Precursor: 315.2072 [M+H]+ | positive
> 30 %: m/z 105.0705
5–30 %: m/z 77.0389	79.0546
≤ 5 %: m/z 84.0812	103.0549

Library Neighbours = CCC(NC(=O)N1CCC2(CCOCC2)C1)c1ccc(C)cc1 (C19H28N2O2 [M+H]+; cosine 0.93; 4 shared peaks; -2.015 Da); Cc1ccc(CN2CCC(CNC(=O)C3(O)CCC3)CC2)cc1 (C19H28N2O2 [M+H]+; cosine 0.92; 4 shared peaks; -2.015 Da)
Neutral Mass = 314.1994
Formula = C19H26N2O2
Diagnostic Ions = 84.0812 = tetrahydropyridinium (piperidine type), 77.0389 = phenyl
Rdbe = 8
Smiles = Cc1cccc(C2(C(=O)N3CCCC(C(N)=O)C3)CCCC2)c1
Instrument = Bruker timsTOF Pro 2
Collision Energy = 60 eV
Ccs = 173.0
